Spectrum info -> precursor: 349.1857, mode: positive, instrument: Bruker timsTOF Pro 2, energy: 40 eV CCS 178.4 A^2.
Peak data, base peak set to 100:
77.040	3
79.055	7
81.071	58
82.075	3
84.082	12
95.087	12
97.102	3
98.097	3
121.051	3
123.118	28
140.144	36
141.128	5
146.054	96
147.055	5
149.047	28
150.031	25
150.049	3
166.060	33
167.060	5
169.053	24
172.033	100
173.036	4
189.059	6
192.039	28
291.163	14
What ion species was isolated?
[M+H]+
What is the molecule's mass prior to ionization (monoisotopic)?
348.1773
Formula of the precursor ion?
C15H24F3N4O2+
Fragment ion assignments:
166.060 C5H7F3N3+, 140.144 C9H18N+, 81.071 C6H9+
What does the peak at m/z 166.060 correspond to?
C5H7F3N3+
What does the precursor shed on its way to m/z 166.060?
C10H17NO2
Empirical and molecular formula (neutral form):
C15H23F3N4O2
Compute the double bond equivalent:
5
Functional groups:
alcohol, urea, pyrrolidine, pyrazole, trifluoromethyl
Annotated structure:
CC(C)CC1(CO)CCCN1C(=O)Nc1cn(C)nc1C(F)(F)F
Proposed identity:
2-(hydroxymethyl)-N-[1-methyl-3-(trifluoromethyl)-1H-pyrazol-4-yl]-2-(2-methylpropyl)pyrrolidine-1-carboxamide
